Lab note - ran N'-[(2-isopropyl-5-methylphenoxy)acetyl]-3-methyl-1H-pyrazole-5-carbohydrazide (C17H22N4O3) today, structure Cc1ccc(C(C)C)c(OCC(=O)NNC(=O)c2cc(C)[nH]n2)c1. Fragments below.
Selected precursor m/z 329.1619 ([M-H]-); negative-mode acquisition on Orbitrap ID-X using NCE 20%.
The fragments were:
81.045|0.209;123.056|0.317;139.062|0.063;149.096|0.184;179.057|0.177;329.161|1.000
